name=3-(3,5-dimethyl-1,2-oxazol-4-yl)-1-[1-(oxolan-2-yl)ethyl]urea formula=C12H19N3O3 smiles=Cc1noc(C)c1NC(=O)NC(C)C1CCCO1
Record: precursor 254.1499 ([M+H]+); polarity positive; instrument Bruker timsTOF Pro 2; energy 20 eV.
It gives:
dominant (>30%): 99.081, 116.107. intermediate (5-30%): 72.044, 81.070, 96.045, 113.071, 156.077, 254.150. minor (<5%): 86.060, 98.096, 142.087.
Ion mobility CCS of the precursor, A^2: 155.0
